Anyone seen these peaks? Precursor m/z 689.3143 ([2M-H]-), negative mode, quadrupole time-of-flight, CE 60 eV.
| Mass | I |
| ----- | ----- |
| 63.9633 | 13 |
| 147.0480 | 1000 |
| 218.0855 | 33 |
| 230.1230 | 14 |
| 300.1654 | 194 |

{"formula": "C16H27NO5S", "precursor_ion": "C32H53N2O10S2-", "fragments": "218.0855 C9H16NO3S-; 147.0480 C6H11O2S-", "groups": "carboxylic acid, amide, sulfone, piperidine", "smiles": "CC(C)(C(=O)O)C(=O)N1CCC(S(=O)(=O)C2CCCCC2)CC1"}
